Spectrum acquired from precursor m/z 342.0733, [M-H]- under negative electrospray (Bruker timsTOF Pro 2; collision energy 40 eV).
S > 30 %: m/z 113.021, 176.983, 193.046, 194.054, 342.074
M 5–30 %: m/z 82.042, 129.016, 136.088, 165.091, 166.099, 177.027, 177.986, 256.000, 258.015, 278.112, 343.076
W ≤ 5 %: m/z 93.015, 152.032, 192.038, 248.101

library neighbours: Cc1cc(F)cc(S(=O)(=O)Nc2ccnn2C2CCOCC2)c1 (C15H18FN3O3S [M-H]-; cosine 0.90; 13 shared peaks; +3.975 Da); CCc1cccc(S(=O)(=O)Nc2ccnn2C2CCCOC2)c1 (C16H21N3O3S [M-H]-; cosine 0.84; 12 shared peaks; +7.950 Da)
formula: C14H15F2N3O3S
rdbe: 8
smiles: O=S(=O)(Nc1ccnn1C1CCCOC1)c1cc(F)cc(F)c1
